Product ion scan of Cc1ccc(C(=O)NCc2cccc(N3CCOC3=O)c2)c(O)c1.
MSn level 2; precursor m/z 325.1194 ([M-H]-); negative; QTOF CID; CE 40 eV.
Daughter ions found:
Major (30-100%): [107.050]
Moderate (5-30%): [106.042; 135.045; 263.119; 281.129; 325.119]
Minor (0-5%): [145.076; 261.104]
